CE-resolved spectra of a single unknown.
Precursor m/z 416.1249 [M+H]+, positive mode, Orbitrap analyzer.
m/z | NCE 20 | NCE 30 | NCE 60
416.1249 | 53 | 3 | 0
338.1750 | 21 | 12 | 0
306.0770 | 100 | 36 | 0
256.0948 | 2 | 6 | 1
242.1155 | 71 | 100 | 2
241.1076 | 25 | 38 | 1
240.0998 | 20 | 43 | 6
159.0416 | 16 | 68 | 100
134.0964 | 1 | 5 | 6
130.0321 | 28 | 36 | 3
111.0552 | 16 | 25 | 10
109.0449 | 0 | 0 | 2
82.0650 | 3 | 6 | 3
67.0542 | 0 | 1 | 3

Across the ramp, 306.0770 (C13H15F3NO2S+) is the base peak at the low end and 159.0416 (C8H6F3+) at the high end.
Best-fit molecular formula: C18H20F3N3O3S
What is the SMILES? c1cc(C)nnc1OCC1CCN(S(=O)(=O)Cc2cccc(C(F)(F)F)c2)C1
Identified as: 3-methyl-6-[(1-{[3-(trifluoromethyl)phenyl]methanesulfonyl}pyrrolidin-3-yl)methoxy]pyridazine
